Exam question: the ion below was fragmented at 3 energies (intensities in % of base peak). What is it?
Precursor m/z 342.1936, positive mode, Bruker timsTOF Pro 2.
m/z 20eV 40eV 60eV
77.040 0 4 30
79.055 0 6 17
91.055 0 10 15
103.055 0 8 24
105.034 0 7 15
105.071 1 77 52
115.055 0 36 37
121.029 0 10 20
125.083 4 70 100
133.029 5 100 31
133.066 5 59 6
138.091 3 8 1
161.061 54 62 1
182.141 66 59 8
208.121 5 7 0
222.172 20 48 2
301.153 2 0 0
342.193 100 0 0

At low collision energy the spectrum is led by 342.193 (C18H24N5O2+); at high energy, 125.083 (C5H9N4+) takes over.
{"adduct": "[M+H]+", "fragments": "182.141 C8H16N5+, 161.061 C10H9O2+, 133.066 C9H9O+, 133.029 C8H5O2+, 125.083 C5H9N4+, 121.029 C7H5O2+, 115.055 C9H7+, 105.071 C8H9+", "formula": "C18H23N5O2", "smiles": "O=C(c1ccccc1OCC=C)N1CCN(c2nnc(C)n2C)CC1"}
